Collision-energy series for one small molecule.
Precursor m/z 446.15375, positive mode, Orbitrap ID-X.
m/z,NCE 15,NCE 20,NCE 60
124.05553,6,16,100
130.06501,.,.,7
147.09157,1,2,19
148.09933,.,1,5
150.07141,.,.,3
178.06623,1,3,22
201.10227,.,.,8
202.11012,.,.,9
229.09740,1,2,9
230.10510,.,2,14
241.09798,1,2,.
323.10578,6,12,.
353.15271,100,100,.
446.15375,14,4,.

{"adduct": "[M+H]+", "fragments": "323.10578 C15H19N2O4S+; 230.10510 C13H14N2O2+; 178.06623 C10H9FNO+; 147.09157 C9H11N2+; 124.05553 C7H7FN+", "formula": "C22H24FN3O4S", "smiles": "CCS(=O)(=O)N1CCCc2cc(NC(=O)C3CC(=O)N(c4ccc(F)cc4)C3)ccc21"}
